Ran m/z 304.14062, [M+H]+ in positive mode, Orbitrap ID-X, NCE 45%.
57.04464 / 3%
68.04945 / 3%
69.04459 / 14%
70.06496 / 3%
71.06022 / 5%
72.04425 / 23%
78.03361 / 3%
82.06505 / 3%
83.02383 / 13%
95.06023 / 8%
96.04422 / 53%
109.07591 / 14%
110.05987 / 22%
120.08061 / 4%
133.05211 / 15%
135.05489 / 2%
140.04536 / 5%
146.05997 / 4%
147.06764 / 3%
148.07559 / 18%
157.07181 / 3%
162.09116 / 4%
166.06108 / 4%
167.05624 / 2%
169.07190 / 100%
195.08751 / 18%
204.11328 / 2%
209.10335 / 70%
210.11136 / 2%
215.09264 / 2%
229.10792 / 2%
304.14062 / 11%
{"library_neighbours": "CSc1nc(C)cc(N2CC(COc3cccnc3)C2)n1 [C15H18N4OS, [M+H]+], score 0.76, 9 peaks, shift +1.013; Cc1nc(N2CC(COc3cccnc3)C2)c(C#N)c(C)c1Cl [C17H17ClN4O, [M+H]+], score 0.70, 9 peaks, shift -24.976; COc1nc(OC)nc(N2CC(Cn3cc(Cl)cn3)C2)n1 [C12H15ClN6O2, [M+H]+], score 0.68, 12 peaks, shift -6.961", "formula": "C14H17N5O3", "rdbe": "9", "smiles": "COc1nc(OC)nc(N2CC(COc3cccnc3)C2)n1"}
